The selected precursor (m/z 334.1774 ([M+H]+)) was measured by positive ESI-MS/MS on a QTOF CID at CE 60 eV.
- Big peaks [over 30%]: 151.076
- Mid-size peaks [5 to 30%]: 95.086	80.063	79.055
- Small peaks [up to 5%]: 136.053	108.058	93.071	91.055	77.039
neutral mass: 333.1689
formula: C17H23N3O4
rdbe: 8
name: 4,5-diethyl-N-[(3S,4S)-4-[(1-methyl-1H-pyrazol-4-yl)oxy]oxolan-3-yl]furan-2-carboxamide
smiles: CCc1cc(C(=O)NC2COCC2Oc2cnn(C)c2)oc1CC
